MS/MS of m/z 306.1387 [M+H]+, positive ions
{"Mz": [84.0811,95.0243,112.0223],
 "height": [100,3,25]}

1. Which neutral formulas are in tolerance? C14H19N5OS (+1.3 ppm), C9H14F3N9 (-3.3 ppm), C11H17F6N3 (-4.1 ppm), C13H23NO5S (+5.7 ppm); 27 CHNOPSFCl formulas within 10 ppm
2. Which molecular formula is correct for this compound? C14H19N5OS
3. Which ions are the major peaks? 112.0223 C5H6NS+; 95.0243 C4H3N2O+; 84.0811 C5H10N+
4. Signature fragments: 84.0811 = tetrahydropyridinium (piperidine type)
5. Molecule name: 1-(piperidin-3-yl)-N-[2-(1,3-thiazol-2-yl)ethyl]-1H-pyrazole-3-carboxamide
6. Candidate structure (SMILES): O=C(NCCc1nccs1)c1ccn(C2CCCNC2)n1
7. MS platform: Bruker timsTOF Pro 2
8. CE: 40 eV
9. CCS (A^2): 177.0
